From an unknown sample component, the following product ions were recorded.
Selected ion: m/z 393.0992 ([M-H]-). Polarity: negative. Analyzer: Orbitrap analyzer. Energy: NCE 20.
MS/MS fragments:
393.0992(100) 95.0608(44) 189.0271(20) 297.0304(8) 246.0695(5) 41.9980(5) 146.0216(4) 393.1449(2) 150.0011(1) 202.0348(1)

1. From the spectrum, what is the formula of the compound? C18H17F3N4OS
2. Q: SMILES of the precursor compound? Cc1cc(C)n(C(CNC(=O)c2ccc(C(F)(F)F)nc2)c2ccsc2)n1
